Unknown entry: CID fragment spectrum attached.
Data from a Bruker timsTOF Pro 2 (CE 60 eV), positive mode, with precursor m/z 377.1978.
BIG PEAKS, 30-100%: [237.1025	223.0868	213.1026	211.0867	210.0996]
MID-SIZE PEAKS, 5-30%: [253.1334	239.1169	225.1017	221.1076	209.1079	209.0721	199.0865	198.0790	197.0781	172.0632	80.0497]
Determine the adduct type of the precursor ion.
[M+H]+
Which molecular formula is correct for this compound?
C22H24N4O2
functional_groups:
amide, methoxy, nitrile, benzene ring, piperidine, pyrimidine
Translate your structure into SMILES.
c1cc(-c2ccccc2OC)nc(C2CCN(C(=O)C3(C#N)CC3C)CC2)n1
